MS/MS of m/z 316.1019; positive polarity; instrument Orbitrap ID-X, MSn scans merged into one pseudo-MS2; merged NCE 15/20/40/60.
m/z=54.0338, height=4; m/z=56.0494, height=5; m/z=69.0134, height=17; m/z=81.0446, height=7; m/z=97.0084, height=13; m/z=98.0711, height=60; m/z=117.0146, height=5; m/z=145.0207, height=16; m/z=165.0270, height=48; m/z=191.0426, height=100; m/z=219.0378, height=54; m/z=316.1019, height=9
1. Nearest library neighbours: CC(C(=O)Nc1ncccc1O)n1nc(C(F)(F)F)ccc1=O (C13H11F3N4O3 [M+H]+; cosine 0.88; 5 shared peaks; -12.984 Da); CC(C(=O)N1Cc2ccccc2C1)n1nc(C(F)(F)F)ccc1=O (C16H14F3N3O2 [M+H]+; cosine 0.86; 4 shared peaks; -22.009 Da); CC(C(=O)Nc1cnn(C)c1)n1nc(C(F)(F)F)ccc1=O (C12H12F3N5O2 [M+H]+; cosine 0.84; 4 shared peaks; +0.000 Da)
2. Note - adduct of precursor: [M+H]+
3. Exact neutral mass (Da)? 315.0943
4. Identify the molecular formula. C12H12F3N5O2
5. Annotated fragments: 219.0378 C8H6F3N2O2+; 191.0426 C7H6F3N2O+; 165.0270 C5H4F3N2O+; 145.0207 C5H3F2N2O+; 98.0711 C4H8N3+
6. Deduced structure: Cc1cc(NC(=O)C(C)n2nc(C(F)(F)F)ccc2=O)n[nH]1
